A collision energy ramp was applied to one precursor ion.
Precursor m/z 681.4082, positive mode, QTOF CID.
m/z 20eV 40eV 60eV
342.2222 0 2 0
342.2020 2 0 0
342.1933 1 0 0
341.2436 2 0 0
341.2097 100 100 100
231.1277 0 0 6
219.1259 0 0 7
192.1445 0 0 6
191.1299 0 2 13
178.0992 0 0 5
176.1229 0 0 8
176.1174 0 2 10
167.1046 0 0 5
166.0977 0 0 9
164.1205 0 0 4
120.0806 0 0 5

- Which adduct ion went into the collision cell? [2M+H]+
- What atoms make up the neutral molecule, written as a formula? C18H24N6O
- Structure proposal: n1nc(CC)c(C(=O)N2CCCC2c2ccc(N(C)C)nn2)cc1C
- Name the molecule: 6-[1-(3-ethyl-6-methylpyridazine-4-carbonyl)pyrrolidin-2-yl]-N,N-dimethylpyridazin-3-amine
